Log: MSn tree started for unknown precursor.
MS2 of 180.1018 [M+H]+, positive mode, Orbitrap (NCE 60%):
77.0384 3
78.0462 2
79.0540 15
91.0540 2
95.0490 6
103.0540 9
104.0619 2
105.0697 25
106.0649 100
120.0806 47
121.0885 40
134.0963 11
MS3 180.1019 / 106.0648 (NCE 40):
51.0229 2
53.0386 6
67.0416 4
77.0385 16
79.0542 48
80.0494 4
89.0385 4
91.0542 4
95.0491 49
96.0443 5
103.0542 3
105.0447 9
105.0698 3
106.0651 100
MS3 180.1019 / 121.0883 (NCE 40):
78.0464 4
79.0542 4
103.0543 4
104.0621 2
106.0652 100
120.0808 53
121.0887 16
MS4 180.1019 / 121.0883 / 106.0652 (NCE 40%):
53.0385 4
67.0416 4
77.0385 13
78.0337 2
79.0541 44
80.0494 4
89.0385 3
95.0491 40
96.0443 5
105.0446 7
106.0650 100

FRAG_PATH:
C10H14NO2+, minus C3H6O2 gives C7H8N+
C10H14NO2+, minus C2H3O2 gives C8H11N+, minus CH3 gives C7H8N+
FORMULA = C10H13NO2
SMILES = Cc1cccc(C)c1NCC(=O)O
